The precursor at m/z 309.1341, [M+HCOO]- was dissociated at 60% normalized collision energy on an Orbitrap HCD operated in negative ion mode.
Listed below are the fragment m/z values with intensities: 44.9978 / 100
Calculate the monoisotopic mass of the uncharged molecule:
264.1362
Top-ranked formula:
C15H20O4
State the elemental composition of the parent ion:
C16H21O6-
NP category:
Terpenoids; Sesquiterpenoids
Top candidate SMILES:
C=CC1(C)CC(O)C2C(=C)C(=O)OC2C1C(=C)CO
What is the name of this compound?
Dehydromelitensin
Best-known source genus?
Centaurea
